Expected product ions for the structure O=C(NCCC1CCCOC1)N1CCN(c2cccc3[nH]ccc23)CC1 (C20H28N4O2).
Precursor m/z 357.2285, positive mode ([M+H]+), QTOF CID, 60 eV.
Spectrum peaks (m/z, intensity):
104.0501	13
115.0554	9
117.0577	43	C8H7N+
130.0656	67	C9H8N+
131.0608	45	C8H7N2+
131.0729	24
132.0684	23	C8H8N2+
132.0813	19
142.0656	8	C10H8N+
145.0767	15	C9H9N2+
156.0692	28	C10H8N2+
157.0764	77	C10H9N2+
158.0843	43	C10H10N2+
159.0921	100	C10H11N2+
171.0923	7	C11H11N2+
185.1071	6	C12H13N2+
202.1341	12	C12H16N3+
